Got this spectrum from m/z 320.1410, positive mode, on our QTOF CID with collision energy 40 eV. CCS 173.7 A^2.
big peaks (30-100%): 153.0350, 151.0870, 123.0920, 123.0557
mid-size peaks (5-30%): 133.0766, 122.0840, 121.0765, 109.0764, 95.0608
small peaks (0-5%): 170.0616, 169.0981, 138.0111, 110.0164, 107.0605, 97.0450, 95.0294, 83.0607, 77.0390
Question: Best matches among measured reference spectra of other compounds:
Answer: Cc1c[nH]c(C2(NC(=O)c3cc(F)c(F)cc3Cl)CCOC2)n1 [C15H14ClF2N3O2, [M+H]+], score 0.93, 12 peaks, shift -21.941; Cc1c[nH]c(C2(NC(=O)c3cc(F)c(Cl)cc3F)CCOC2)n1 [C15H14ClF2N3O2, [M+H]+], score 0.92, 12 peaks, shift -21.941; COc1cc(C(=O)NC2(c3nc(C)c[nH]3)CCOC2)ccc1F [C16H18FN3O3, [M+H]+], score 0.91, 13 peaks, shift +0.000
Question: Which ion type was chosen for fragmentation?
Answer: [M+H]+
Question: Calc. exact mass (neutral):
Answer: 319.1332
Question: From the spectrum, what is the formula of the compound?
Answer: C16H18FN3O3
Question: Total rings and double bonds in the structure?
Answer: 9
Question: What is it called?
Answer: 5-fluoro-2-methoxy-N-[3-(4-methyl-1H-imidazol-2-yl)oxolan-3-yl]benzamide
Question: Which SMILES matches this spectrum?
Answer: COc1ccc(F)cc1C(=O)NC1(c2nc(C)c[nH]2)CCOC1
